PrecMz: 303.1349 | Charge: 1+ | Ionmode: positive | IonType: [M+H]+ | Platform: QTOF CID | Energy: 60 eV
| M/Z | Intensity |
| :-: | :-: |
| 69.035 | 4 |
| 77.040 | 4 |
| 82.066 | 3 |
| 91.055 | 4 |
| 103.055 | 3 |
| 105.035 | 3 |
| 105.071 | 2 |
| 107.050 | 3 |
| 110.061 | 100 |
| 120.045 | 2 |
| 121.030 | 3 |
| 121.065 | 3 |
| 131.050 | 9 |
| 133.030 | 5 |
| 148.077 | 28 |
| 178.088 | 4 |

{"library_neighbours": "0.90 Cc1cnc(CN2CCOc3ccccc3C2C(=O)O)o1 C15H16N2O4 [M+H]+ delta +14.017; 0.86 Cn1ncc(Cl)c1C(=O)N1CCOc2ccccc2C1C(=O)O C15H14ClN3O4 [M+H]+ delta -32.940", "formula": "C16H18N2O4", "fragments": "148.077 C9H10NO+; 131.050 C9H7O+; 110.061 C6H8NO+", "smiles": "Cc1nc(CN2CCOc3ccccc3C2C(=O)O)oc1C", "name": "4-[(4,5-dimethyl-1,3-oxazol-2-yl)methyl]-2,3,4,5-tetrahydro-1,4-benzoxazepine-5-carboxylic acid"}
